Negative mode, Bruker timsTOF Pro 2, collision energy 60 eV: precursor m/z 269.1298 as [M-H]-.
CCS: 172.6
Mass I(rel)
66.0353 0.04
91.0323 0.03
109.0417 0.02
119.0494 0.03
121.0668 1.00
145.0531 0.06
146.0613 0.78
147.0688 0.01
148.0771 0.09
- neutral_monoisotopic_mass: 270.1368
- Possible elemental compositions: C16H18N2O2 (+0.9 ppm), C8H22N4O4S (+3.3 ppm), C8H23ClN6S (-8.4 ppm); 21 CHNOPSFCl formulas within 10 ppm
- Deduce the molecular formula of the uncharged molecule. C16H18N2O2
- What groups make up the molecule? amide; benzene ring
- Output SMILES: Cc1cc(C)c2c(c1)C(NC(=O)c1ccc[nH]1)CCO2
